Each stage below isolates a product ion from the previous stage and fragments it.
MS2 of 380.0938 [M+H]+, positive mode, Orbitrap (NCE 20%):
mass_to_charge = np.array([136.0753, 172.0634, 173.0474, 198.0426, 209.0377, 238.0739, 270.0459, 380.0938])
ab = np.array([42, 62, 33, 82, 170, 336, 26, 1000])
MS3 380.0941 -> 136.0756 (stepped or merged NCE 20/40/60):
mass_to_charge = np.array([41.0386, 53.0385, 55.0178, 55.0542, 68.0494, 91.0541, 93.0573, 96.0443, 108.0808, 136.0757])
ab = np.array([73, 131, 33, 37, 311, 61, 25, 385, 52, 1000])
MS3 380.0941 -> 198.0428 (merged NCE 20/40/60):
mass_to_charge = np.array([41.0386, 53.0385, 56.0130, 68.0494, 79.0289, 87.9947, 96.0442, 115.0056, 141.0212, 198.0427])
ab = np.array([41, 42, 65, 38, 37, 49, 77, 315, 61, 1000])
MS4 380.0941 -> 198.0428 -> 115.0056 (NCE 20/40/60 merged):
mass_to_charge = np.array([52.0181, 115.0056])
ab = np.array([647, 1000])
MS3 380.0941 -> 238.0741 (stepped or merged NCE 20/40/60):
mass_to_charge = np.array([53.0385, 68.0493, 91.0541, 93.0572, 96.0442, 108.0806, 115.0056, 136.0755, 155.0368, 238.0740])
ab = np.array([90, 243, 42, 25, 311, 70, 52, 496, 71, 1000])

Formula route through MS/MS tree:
C16H19ClN5O2S+ -(C8H9ClN4OS)-> C8H10NO+
C16H19ClN5O2S+ -(C8H10N2OS)-> C8H9ClN3O+ -(C4H5NO)-> C4H4ClN2+
C16H19ClN5O2S+ -(C5H6N2OS)-> C11H13ClN3O+
Question: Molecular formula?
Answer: C16H18ClN5O2S
Question: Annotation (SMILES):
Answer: Cc1cnc2n(c1=O)C(CC(=O)N1CC(Cn3cc(Cl)cn3)C1)CS2
